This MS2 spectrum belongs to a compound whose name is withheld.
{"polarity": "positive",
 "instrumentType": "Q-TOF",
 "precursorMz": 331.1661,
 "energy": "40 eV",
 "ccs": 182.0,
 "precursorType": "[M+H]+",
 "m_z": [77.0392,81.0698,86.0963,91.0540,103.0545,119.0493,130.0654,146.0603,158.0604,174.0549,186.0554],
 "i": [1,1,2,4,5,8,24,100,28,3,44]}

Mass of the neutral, [M+H]+ basis: 331.1661 - 1.0073 = 330.1588 Da
Got 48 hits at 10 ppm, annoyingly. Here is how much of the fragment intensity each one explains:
C11H22N8O2S +0.5 ppm, 66%
C18H22N2O4 +2.6 ppm, 100%
C16H19FN6O -4.9 ppm, 79%
C8H21ClF2N10 -5.8 ppm, 70%
C18H23ClN4 -7.0 ppm, 75%
Record: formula C18H22N2O4; mass accuracy +2.6 ppm; RDBE 9; chosen by fragment support.
How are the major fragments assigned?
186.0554 C11H8NO2+, loss of C7H15NO2
158.0604 C10H8NO+, loss of C8H15NO3
146.0603 C9H8NO+, loss of C9H15NO3
130.0654 C9H8N+, loss of C9H15NO4
91.0540 C7H7+, loss of C11H16N2O4
Fragments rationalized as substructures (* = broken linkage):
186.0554 *C(=O)c1ncoc1-c1ccc(C)cc1
158.0604 *c1ncoc1-c1ccc(C)cc1
146.0603 *c1ccc(-c2ocnc2*)cc1
91.0540 *c1ccc(C)cc1
Conclusion: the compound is Cc1ccc(-c2ocnc2C(=O)NCC(O)C2CCOCC2)cc1, formula C18H22N2O4.
